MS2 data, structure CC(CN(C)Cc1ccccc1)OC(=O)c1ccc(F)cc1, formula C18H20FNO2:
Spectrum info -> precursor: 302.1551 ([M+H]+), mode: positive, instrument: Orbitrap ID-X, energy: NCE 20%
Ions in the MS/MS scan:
[72.0806,7] "C4H10N+"
[91.0541,37] "C7H7+"
[119.0854,9] "C9H11+"
[123.0240,10] "C7H4FO+"
[162.1276,100] "C11H16N+"
[181.0659,55] "C10H10FO2+"
[302.1550,60] "C18H21FNO2+"
